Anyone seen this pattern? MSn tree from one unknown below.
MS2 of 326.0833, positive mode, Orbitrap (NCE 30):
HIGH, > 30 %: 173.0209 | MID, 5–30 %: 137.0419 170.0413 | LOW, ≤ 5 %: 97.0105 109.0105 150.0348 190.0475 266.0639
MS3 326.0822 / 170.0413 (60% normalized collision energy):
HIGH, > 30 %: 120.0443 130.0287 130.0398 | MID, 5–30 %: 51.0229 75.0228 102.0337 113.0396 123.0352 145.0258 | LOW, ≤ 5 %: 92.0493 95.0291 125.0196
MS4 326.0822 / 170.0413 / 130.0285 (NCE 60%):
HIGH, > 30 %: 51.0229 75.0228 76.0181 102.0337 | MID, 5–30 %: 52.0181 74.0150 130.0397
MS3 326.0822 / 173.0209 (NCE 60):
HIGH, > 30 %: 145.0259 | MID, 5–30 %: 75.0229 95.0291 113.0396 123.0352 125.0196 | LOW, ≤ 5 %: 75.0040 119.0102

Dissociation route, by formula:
C16H15F3NOS+, minus C8H9FS gives C8H6F2NO+, minus F2H2 gives C8H4NO+
C16H15F3NOS+, minus C8H11NS gives C8H4F3O+
- Which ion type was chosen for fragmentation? [M+H]+
- Elemental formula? C16H14F3NOS
- Proposed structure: O=C(NCC1(c2cccs2)CC1)c1ccccc1C(F)(F)F
